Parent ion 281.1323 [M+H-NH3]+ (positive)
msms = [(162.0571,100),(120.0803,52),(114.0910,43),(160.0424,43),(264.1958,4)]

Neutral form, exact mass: 297.1511
Proposed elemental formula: C14H23N3O2S
Determine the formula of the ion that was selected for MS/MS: C14H21N2O2S+
Fragment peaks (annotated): 162.0571 C6H12NO2S+, 160.0424 C6H10NO2S+, 120.0803 C8H10N+
Elucidated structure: NC(CNS(=O)(=O)CC1CCNCC1)c1ccccc1
MS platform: Bruker timsTOF Pro 2
Energy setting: 20 eV
CCS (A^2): 163.3
